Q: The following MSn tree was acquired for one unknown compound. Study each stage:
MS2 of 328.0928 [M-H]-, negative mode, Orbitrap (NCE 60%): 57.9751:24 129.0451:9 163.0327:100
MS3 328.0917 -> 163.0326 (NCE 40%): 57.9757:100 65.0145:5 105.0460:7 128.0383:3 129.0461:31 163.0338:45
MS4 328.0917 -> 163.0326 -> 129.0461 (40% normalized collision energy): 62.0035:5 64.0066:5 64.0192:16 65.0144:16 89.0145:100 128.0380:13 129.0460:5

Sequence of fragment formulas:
C17H15FN3OS- -(C9H8FNO)-> C8H7N2S- -(H2S)-> C8H5N2-
1. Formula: C17H16FN3OS
2. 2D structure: Cc1cc(C)c(C#N)c(SCCC(=O)Nc2ccc(F)cc2)n1
3. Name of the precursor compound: 3-[(3-cyano-4,6-dimethyl-2-pyridinyl)sulfanyl]-N-(4-fluorophenyl)propanamide
